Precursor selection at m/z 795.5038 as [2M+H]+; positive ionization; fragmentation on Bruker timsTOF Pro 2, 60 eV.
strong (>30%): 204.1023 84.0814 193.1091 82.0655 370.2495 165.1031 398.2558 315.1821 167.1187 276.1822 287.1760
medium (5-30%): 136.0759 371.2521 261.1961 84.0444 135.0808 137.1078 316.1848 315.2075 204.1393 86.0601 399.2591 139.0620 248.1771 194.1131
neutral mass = 397.2478
formula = C22H31N5O2
fragments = 204.1023 C12H14NO2+, 193.1091 C9H13N4O+, 84.0814 C5H10N+
groups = amide, secondary amine, benzene ring, piperidine
smiles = Cc1cccc(C)c1OC1CCN(C(=O)c2nnn(C3CCNCC3)c2C)CC1
